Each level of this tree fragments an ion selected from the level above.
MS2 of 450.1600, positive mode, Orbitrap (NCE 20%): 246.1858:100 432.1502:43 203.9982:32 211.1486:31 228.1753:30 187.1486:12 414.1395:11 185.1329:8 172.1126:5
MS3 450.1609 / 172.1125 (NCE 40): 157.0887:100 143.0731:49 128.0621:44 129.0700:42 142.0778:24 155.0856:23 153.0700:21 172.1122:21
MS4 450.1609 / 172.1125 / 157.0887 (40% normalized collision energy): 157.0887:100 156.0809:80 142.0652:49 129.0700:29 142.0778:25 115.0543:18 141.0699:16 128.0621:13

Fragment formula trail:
C24H30Cl2NO3+, minus C12H16Cl2O3 gives C12H14N+, minus CH3 gives C11H11N+
- Identify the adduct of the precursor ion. [M+H]+
- Composition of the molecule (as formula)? C24H29Cl2NO3
- Structure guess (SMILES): CC1c2cccc(CCC(C)(C)O)c2CC(CO)N1C(=O)Cc1c(Cl)cccc1Cl
- Common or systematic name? Mevidalen
